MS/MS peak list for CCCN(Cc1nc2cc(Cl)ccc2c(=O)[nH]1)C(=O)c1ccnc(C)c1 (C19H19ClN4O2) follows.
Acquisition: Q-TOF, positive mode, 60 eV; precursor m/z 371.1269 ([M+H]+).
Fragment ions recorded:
(65.0392 | 151),
(92.0500 | 999) "C6H6N+",
(94.0657 | 57) "C6H8N+",
(120.0450 | 162) "C7H6NO+",
(149.0725 | 21),
(163.0059 | 53) "C8H4ClN2+",
(163.9903 | 34) "C8H3ClNO+",
(181.0170 | 127) "C8H6ClN2O+",
(208.0281 | 67) "C9H7ClN3O+"
Ion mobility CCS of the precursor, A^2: 191.8
